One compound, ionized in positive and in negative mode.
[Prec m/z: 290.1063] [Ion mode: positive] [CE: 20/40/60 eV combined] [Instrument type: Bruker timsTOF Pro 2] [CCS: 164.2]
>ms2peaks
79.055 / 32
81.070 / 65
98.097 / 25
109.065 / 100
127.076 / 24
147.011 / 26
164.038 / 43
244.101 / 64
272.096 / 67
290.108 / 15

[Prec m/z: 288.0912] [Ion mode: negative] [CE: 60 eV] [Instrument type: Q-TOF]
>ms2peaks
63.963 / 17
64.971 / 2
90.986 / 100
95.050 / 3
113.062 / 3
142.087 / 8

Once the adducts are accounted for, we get 289.0990 from 290.1063 as [M+H]+, 289.0985 from 288.0912 as [M-H]-.
FORMULA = C12H19NO5S
FRAGMENTS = from the [M-H]- precursor, 142.087 C7H12NO2-; 113.062 C6H9O2-; 95.050 C6H7O-; 90.986 C2H3O2S-; 63.963 O2S-
SMILES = C1CC1CC(CNC(=O)C1CCCS1(=O)=O)C(=O)O
